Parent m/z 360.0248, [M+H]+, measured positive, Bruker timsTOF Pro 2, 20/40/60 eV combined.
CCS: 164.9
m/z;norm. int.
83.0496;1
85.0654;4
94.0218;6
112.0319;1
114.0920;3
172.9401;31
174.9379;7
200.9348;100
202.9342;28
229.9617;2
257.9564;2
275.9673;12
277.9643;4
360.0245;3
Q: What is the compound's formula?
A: C14H15BrFNO4
Q: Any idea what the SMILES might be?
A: O=C(O)CN(C(=O)c1cc(F)ccc1Br)C1CCOCC1
